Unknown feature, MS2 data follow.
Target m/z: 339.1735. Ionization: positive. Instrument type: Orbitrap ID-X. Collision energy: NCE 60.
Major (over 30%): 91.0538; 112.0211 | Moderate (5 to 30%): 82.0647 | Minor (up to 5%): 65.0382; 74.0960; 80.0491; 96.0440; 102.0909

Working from [M+H]+: M = 339.1735 - 1.0073 = 338.1662 Da.
Even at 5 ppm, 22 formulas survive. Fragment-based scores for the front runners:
C17H26N2O3S -0.6 ppm, 100%
C11H27N6O2PS +2.5 ppm, 100%
C12H21F3N6O2 -4.7 ppm, 100%
Candidates C17H26N2O3S and C12H21F3N6O2 share identical fragment coverage; final call C17H26N2O3S (-0.6 ppm, RDBE 6).
Taking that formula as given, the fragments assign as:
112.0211 C5H6NS+, loss of C12H21NO3
91.0538 C7H7+, loss of C10H20N2O3S; benzyl/tropylium
82.0647 C5H8N+, loss of C12H19NO3S
74.0960 C4H12N+, loss of C13H15NO3S
The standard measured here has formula C17H26N2O3S and structure N(CC)(CC)C(=O)C1CCN(S(=O)(=O)Cc2ccccc2)CC1.
